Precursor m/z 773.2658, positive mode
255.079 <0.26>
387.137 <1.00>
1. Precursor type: [2M+H]+
2. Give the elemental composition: C20H22N2O4S
3. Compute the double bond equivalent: 11
4. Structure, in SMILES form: C(=O)(NC1CCN(C(=O)CCc2ccccc2)CC1)c1ccc(C(=O)O)s1
5. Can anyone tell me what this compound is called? 5-{[1-(3-phenylpropanoyl)piperidin-4-yl]carbamoyl}thiophene-2-carboxylic acid
6. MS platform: Bruker timsTOF Pro 2
7. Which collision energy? 40 eV
8. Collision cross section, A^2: 276.9
